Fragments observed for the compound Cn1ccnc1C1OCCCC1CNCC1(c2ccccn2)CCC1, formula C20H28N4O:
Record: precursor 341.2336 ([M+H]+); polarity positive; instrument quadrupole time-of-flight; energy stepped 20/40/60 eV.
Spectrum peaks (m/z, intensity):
m/z;intensité
126.092;0.11
137.072;0.07
165.103;0.15
167.119;0.27
177.103;0.08
179.119;0.32
208.145;0.62
341.234;1.00
CCS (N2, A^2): 182.6
